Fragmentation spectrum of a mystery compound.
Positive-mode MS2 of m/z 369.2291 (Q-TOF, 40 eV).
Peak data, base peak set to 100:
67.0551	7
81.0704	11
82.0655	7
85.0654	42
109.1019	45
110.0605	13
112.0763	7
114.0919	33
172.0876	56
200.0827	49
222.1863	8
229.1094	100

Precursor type [M+H]+; M(neutral) = 369.2291 - 1.0073 = 368.2218 Da.
A 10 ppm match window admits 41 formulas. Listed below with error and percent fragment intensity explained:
C12H30FN8O2P +1.3 ppm, 85%
C21H28N4O2 +1.6 ppm, 100%
C19H33N2O3P -2.9 ppm, 100%
C20H33ClN2O2 -3.3 ppm, 100%
Parsimony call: C21H28N4O2 (+1.6 ppm, RDBE 10) beats C19H33N2O3P, which covers the fragments equally but needs more heteroatom kinds.
Going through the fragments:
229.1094 C12H13N4O+, loss of C9H16O
200.0827 C11H10N3O+, loss of C10H19NO
172.0876 C10H10N3+, loss of C11H19NO2
114.0919 C6H12NO+, loss of C15H17N3O
110.0605 C6H8NO+, loss of C15H21N3O
109.1019 C8H13+, loss of C13H16N4O2
85.0654 C5H9O+, loss of C16H20N4O
Structural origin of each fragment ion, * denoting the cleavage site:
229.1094 *N1CCC(*)(c2nc(-c3ccccn3)no2)CC1
114.0919 *N1CCC(*)(OC)CC1
110.0605 *N1CCC(*)(OC)CC1
109.1019 *C1C=CCCCCC1
Output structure COC1(c2nc(-c3ccccn3)no2)CCN(C2C=CCCCCC2)CC1, formula C21H28N4O2.
